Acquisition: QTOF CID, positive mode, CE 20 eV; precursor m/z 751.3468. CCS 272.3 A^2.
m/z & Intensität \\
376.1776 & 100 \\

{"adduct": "[2M+H]+", "formula": "C21H21N5O2", "precursor_ion": "C42H43N10O4+"}
